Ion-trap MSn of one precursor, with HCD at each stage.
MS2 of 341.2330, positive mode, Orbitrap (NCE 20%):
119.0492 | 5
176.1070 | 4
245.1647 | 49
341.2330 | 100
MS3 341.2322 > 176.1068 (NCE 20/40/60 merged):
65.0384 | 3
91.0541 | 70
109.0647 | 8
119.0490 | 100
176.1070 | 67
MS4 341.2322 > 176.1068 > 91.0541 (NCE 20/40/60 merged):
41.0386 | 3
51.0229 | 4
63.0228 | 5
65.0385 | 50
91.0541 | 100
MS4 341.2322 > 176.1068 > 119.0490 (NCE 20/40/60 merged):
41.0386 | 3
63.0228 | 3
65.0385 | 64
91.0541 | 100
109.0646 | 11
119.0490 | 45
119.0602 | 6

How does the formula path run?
C20H29N4O+ -(C9H15N3)-> C11H14NO+ -(C4H7NO)-> C7H7+
C20H29N4O+ -(C9H15N3)-> C11H14NO+ -(C3H7N)-> C8H7O+
Question: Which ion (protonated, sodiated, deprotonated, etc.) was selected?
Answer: [M+H]+
Question: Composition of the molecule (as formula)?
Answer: C20H28N4O
Question: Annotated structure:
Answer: Cc1cc(C)n(CCN2CCCN(C(=O)c3ccccc3C)CC2)n1
